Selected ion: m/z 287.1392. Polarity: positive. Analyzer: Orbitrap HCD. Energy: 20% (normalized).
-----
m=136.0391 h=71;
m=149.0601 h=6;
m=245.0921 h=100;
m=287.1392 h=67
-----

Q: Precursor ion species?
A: [M+H]+
Q: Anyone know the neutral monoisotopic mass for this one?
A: 286.1317
Q: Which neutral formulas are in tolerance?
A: C16H18N2O3 (+0.6 ppm), C9H24ClN4O2P (-2.2 ppm), C13H19FN2O4 (-3.4 ppm); 14 CHNOPSFCl formulas within 5 ppm
Q: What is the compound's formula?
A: C16H18N2O3
Q: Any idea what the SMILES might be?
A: CC(C)Oc1ccccc1NC(=O)c1ccn(C)c(=O)c1
